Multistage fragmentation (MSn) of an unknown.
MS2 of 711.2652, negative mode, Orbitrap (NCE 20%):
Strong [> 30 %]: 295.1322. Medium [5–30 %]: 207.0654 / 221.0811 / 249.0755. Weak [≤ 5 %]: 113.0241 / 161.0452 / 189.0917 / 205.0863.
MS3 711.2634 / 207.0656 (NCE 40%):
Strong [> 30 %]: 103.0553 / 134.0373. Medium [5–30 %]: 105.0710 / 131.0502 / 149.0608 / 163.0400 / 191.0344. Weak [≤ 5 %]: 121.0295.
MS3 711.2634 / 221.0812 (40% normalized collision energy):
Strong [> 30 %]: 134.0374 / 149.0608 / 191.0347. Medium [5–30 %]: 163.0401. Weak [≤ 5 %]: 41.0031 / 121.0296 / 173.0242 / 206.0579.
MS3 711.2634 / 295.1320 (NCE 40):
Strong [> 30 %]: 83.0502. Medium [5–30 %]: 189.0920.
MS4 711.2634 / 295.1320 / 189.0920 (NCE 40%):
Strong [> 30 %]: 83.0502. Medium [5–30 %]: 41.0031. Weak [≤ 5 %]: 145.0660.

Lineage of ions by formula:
C37H43O14-, minus C26H32O10 gives C11H11O4-
C37H43O14-, minus C25H30O10 gives C12H13O4-
C37H43O14-, minus C18H24O11 gives C19H19O3-, minus C7H6O gives C12H13O2-
Determine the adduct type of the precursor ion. [M+HCOO]-. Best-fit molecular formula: C36H42O12. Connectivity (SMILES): COc1ccc(C=CC(=O)OCC2OC(OC(CCc3ccc(O)cc3)CC(=O)CCc3ccc(O)cc3)C(O)C(O)C2O)cc1OC.
